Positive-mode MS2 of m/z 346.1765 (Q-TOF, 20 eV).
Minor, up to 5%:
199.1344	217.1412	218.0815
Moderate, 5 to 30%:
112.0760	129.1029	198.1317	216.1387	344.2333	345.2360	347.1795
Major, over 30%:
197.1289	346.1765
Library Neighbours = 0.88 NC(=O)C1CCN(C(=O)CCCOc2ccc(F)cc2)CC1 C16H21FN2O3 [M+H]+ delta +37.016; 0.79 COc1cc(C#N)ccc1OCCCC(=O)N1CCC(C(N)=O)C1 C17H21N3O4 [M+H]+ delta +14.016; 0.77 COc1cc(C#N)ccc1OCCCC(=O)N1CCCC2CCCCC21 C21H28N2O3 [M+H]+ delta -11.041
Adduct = [M+H]+
Formula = C18H23N3O4
Precursor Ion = C18H24N3O4+
Fragments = 218.0815 C12H12NO3+; 216.1387 C14H18NO+; 197.1289 C10H17N2O2+; 129.1029 C6H13N2O+; 112.0760 C6H10NO+
Name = 1-[4-(4-cyano-2-methoxyphenoxy)butanoyl]piperidine-4-carboxamide
Smiles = COc1cc(C#N)ccc1OCCCC(=O)N1CCC(C(N)=O)CC1
